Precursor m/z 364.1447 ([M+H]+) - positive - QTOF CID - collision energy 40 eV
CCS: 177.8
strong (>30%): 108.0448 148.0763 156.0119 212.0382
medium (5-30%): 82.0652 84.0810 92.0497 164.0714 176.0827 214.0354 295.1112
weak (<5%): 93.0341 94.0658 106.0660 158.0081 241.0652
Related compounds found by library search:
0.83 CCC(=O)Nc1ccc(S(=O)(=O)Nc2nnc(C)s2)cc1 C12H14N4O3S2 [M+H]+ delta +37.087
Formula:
C16H21N5O3S
Deduced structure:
CCC(=O)Nc1ccc(S(=O)(=O)N2CCCC(n3cncn3)C2)cc1
